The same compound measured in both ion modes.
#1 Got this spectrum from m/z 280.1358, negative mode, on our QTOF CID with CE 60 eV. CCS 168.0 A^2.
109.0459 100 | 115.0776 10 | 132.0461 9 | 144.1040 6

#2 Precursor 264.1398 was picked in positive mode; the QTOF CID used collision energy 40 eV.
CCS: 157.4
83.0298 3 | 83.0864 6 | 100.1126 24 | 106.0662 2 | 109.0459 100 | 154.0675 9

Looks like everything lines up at 281.1431 from 280.1358 as [M-H]-; 281.1431 from 264.1398 as [M+H-H2O]+ neutral.
- MolecularFormula: C15H20FNO3
- Fragmentation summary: from the [M+H-H2O]+ precursor, 154.0675 C8H9FNO+; 109.0459 C7H6F+; 100.1126 C6H14N+; 83.0864 C6H11+
- Suggested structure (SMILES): CCC(CC)(CNC(=O)Cc1ccccc1F)C(=O)O
- Compound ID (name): 2-ethyl-2-{[2-(2-fluorophenyl)acetamido]methyl}butanoic acid
